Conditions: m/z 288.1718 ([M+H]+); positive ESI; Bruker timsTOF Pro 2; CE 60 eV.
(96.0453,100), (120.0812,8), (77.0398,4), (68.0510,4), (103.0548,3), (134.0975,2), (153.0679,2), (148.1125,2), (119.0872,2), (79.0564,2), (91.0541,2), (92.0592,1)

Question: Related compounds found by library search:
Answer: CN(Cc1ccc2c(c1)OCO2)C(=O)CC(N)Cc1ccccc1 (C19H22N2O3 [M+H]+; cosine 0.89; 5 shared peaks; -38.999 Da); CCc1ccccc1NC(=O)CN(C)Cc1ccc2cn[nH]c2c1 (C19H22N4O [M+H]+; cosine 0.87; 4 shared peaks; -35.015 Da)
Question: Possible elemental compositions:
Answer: C11H24F3N3S (+0.8 ppm), C16H21N3O2 (+4.0 ppm), C9H18FN9O (+9.4 ppm); 16 CHNOPSFCl formulas within 10 ppm
Question: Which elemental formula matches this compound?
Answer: C16H21N3O2
Question: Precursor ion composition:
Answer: C16H22N3O2+
Question: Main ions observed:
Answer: 120.0812 C8H10N+, 103.0548 C8H7+, 77.0398 C6H5+
Question: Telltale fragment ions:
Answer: 77.0398 = phenyl
Question: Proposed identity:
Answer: 5-{[(2,5-dimethylphenyl)(methyl)amino]methyl}-1,3-dimethyl-1,2,3,4-tetrahydropyrimidine-2,4-dione
Question: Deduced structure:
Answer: Cc1ccc(C)c(N(C)Cc2cn(C)c(=O)n(C)c2=O)c1
